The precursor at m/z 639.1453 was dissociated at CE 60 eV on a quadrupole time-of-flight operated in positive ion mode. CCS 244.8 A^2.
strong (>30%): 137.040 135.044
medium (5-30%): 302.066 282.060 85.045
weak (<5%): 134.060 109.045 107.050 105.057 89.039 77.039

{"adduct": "[2M+H]+", "formula": "C13H15F2NO4S", "fragments": "135.044 C8H7O2+; 85.045 C5H6F+", "groups": "carboxylic acid; sulfonamide; benzene ring", "smiles": "O=C(O)c1cccc(CNS(=O)(=O)CC2CC(F)(F)C2)c1", "name": "3-{[(3,3-difluorocyclobutyl)methanesulfonamido]methyl}benzoic acid"}
